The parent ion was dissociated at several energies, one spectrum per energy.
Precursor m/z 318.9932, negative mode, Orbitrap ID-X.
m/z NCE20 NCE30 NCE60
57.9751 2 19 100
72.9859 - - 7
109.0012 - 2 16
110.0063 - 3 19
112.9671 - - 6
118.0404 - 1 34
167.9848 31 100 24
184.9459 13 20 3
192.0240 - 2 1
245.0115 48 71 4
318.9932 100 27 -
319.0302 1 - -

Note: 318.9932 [C10H6F3N4OS2-] is the top peak at low CE, replaced by 57.9751 [CNS-] once the energy is high.
Adduct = [M-H]-
Fragments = 167.9848 C3HF3N3S-; 110.0063 C5H4NS-; 57.9751 CNS-
Formula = C10H7F3N4OS2
Smiles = O=C(CSc1ccccn1)Nc1nnc(C(F)(F)F)s1
Name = 2-(2-pyridinylsulfanyl)-N-[5-(trifluoromethyl)-1,3,4-thiadiazol-2-yl]acetamide
